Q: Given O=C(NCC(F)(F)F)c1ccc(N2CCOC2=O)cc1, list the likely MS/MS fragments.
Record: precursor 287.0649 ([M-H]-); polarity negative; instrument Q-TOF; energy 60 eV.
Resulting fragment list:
68.9963 (999, CF3-), 76.0011 (432, C2F2N-), 128.0488 (367, C9H6N-), 155.0625 (224), 161.0277 (177, C9H4FNO-), 128.0521 (121), 181.0402 (107), 201.0444 (97), 128.0388 (93), 155.0585 (85), 128.0344 (83), 103.9961 (79), 78.0354 (67), 201.0500 (56), 203.0598 (47), 187.0306 (40)
Ion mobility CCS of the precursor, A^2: 164.5
